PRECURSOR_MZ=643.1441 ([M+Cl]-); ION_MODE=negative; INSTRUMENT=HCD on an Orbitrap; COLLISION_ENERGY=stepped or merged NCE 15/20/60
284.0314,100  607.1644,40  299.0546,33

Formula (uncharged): C28H32O15. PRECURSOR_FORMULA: C28H32ClO15-. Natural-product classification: Shikimates and Phenylpropanoids / Flavonoids. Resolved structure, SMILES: COc1ccc(-c2cc(=O)c3c(O)cc(OC4OC(COC5OC(C)C(O)C(O)C5O)C(O)C(O)C4O)cc3o2)cc1O. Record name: diosmin. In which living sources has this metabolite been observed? Citrus reticulata, Citrus deliciosa, Pratia nummularia and 18 more.
